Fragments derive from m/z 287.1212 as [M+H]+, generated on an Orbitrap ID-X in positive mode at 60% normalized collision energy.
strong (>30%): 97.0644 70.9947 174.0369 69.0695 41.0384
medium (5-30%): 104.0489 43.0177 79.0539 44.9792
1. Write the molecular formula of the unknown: C16H18N2OS
2. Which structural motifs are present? amide, benzene ring, thiazole
3. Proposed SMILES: CC1(C)CC1C(=O)NCc1csc(-c2ccccc2)n1
